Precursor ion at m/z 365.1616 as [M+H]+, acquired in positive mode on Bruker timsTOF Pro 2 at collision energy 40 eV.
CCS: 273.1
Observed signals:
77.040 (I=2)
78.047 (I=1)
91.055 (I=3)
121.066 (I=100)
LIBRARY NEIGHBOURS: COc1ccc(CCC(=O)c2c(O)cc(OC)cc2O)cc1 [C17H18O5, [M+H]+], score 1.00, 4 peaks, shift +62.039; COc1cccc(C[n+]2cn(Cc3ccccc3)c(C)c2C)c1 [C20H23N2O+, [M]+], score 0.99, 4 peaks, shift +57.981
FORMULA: C20H20N4O3
PRECURSOR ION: C20H21N4O3+
FRAGMENTS: 121.066 C8H9O+
DIAGNOSTIC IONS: 121.066 = methoxybenzyl; 91.055 = benzyl/tropylium; 77.040 = phenyl
RDBE: 13
SMILES: COc1ccc(CCc2nnc(-c3cnc4onc(C(C)C)c4c3)o2)cc1
